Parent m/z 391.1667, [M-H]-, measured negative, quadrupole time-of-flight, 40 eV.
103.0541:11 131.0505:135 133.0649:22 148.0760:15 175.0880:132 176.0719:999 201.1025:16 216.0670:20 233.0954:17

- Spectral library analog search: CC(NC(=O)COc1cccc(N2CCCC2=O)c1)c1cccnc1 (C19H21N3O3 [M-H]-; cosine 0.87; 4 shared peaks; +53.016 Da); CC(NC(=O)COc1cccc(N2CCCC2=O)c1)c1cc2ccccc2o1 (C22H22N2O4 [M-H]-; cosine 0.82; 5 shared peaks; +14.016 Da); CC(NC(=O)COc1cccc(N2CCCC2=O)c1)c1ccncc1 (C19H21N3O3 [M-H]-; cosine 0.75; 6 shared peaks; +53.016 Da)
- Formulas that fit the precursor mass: C23H24N2O4 (+0.9 ppm), C18H27F3N2O2S (-1.4 ppm), C15H28N4O6S (+2.6 ppm); 109 CHNOPSFCl formulas within 10 ppm
- Determine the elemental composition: C23H24N2O4
- Major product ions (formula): 176.0719 C10H10NO2-, 175.0880 C10H11N2O-, 131.0505 C9H7O-
- Putative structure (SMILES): c1(C(C)NC(=O)COc2cccc(N3CCCC3=O)c2)oc2ccccc2c1C
